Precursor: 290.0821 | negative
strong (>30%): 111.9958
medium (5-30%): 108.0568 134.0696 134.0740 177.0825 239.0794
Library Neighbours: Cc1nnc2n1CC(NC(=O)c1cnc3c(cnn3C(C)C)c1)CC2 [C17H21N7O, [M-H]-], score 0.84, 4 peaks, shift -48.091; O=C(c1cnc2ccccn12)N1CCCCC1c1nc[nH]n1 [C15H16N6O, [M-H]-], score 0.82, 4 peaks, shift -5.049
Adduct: [M-H]-
Neutral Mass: 291.0887
Formula: C13H14ClN5O
Fragments: 134.0696 C7H8N3-, 111.9958 C5H3ClN-, 108.0568 C5H6N3-
Rdbe: 9
Name: 3-chloro-N-(1-{5H,6H,7H-pyrrolo[2,1-c][1,2,4]triazol-3-yl}ethyl)pyridine-4-carboxamide
Smiles: CC(NC(=O)c1ccncc1Cl)c1nnc2n1CCC2
Instrument: Bruker timsTOF Pro 2
Collision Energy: 40 eV
Ccs: 166.9
